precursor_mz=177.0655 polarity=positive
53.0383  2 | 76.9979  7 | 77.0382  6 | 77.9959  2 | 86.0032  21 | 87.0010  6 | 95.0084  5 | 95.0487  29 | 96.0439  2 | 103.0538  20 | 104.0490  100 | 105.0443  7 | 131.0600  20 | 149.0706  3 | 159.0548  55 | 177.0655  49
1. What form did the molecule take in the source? [M+H]+
2. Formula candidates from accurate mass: C9H8N2O2 (-2.0 ppm), C4H9ClN6 (+2.8 ppm)
3. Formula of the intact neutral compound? C9H8N2O2
4. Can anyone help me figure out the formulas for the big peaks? 159.0548 C9H7N2O+; 131.0600 C8H7N2+; 77.0382 C6H5+
5. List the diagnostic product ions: 77.0382 = phenyl
6. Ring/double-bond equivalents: 7
7. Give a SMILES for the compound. Cc1ccc2[nH]nc(C(=O)O)c2c1
8. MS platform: Orbitrap ID-X
9. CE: NCE 45
